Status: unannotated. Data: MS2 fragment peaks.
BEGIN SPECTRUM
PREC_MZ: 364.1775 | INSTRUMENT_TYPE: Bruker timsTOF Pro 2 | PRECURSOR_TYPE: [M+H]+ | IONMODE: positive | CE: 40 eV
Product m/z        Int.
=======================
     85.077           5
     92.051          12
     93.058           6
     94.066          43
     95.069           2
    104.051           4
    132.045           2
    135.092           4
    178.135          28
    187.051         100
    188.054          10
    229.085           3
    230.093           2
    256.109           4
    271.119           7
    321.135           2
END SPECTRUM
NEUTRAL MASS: 363.1695
PRECURSOR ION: C20H22N5O2+
FRAGMENTS: 271.119 C14H15N4O2+, 256.109 C14H14N3O2+, 187.051 C10H7N2O2+, 178.135 C10H16N3+, 94.066 C6H8N+, 93.058 C6H7N+, 92.051 C6H6N+, 85.077 C4H9N2+
FORMULA: C20H21N5O2
RDBE: 13
GROUPS: amide; phenol; tertiary amine; benzene ring; pyridine; piperazine; pyrazole
SMILES: O=C(c1nn(-c2ccccc2)cc1O)N1CCN(Cc2cccnc2)CC1
